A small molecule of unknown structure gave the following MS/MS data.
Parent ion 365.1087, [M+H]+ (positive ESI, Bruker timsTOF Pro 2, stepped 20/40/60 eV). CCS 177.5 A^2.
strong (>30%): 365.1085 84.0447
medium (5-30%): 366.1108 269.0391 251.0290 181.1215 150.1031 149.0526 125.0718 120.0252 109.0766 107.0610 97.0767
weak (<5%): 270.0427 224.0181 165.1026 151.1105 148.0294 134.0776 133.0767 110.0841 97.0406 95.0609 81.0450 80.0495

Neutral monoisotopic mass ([M+H]+): 365.1087 - 1.0073 = 364.1014 Da
129 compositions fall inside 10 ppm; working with C16H17FN4O3S (+2.4 ppm; RDBE 10).
The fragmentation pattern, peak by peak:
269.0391 C11H10FN2O3S+, loss of C5H8N2
251.0290 C11H8FN2O2S+, loss of C5H10N2O
150.1031 C8H12N3+, loss of C8H6FNO3S
120.0252 C7H3FN+, loss of C9H15N3O3S
110.0841 C6H10N2+, loss of C10H8FN2O3S
97.0767 C5H9N2+, loss of C11H9FN2O3S
95.0609 C5H7N2+, loss of C11H11FN2O3S
84.0447 C4H6NO+, loss of C12H12FN3O2S
81.0450 C4H5N2+, loss of C12H13FN2O3S
These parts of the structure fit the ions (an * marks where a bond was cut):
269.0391 *C1OCCC1NS(=O)(=O)c1cccc(F)c1C#N
120.0252 *c1cccc(F)c1C#N
110.0841 *C(*)c1cnn(CC)c1
97.0767 *c1cnn(CC)c1
Solution: 2-cyano-N-[(2R,3S)-2-(1-ethyl-1H-pyrazol-4-yl)oxolan-3-yl]-3-fluorobenzene-1-sulfonamide (C16H17FN4O3S), SMILES CCn1cc(C2OCCC2NS(=O)(=O)c2cccc(F)c2C#N)cn1.
